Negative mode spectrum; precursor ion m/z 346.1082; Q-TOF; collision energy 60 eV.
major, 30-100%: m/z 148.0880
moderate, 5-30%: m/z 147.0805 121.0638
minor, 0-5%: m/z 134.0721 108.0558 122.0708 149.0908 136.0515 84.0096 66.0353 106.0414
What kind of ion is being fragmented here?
[M-H]-
Which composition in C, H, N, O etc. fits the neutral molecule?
C16H18ClN5O2
Substructure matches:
amide, pyridine, aryl chloride
Which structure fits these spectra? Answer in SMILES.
O=C(NCC1CCC(c2nc(C3CC3)n[nH]2)O1)c1ccncc1Cl
